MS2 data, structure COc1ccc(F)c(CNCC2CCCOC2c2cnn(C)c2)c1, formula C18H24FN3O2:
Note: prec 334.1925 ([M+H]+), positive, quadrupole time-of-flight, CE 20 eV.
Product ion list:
**+++ > 30 %** 167.119, 168.083 [C9H11FNO+]
**++ 5–30 %** 139.056 [C8H8FO+]
**+ ≤ 5 %** 334.194 [C18H25FN3O2+]
CCS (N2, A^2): 176.4
